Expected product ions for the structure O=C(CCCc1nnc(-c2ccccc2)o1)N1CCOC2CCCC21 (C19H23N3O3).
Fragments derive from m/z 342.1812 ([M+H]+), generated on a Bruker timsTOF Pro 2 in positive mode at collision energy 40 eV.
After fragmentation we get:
187.087 <100>, 215.082 <92>, 105.035 <21>, 128.108 <8>, 161.072 <3>, 119.061 <2>, 77.040 <2>
